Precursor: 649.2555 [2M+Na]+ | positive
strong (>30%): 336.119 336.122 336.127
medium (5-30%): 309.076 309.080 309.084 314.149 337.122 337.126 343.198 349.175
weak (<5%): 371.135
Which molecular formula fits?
C16H16FN5O
Instrument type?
Bruker timsTOF Pro 2
Which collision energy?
40 eV
CCS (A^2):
253.6
